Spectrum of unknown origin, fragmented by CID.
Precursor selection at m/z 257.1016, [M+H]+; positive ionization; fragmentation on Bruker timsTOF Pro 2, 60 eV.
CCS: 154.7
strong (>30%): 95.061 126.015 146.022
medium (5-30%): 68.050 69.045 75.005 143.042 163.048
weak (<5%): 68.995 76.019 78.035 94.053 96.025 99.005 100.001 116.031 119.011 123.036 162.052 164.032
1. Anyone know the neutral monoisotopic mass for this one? 256.0936
2. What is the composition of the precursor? C11H12F3N4+
3. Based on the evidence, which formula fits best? C11H11F3N4
4. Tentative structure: CC(Nc1ccc(C(F)(F)F)cn1)c1cn[nH]c1
